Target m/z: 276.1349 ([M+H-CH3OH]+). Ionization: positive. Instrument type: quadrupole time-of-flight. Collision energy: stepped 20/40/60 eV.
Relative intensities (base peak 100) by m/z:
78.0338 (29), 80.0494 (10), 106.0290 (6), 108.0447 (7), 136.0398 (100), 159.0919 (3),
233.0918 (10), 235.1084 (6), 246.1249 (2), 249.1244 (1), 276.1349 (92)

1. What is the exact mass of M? 307.1532
2. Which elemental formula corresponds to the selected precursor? C14H18N3O3+
3. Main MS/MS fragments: 233.0918 C12H13N2O3+, 136.0398 C7H6NO2+, 108.0447 C6H6NO+, 80.0494 C5H6N+, 78.0338 C5H4N+
4. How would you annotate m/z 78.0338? C5H4N+
5. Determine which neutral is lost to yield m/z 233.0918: C2H5N
6. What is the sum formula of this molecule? C15H21N3O4
7. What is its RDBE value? 7
8. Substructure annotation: amide, methoxy, pyridine, pyrrolidine
9. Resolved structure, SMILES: CNC(=O)C1(COC)CCCN1C(=O)c1cccnc1OC
